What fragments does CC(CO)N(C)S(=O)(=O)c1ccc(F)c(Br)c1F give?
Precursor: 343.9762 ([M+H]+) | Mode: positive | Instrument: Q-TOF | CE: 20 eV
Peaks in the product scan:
strong (>30%): 254.8925 285.9344
medium (5-30%): 325.9660
weak (<5%): 343.9797
